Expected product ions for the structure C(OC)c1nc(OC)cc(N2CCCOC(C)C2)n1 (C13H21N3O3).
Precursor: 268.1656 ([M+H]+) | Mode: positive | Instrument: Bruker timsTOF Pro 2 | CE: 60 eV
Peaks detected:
moderate [5 to 30%]	81.0457 [C4H5N2+]
major [over 30%]	93.0452 [C5H5N2+], 82.0299, 80.0506 [C5H6N+], 107.0610 [C6H7N2+], 123.0561 [C6H7N2O+], 164.0827 [C8H10N3O+], 94.0533 [C5H6N2+], 106.0529 [C6H6N2+], 122.0478 [C6H6N2O+], 94.0661 [C6H8N+], 176.0826 [C9H10N3O+]
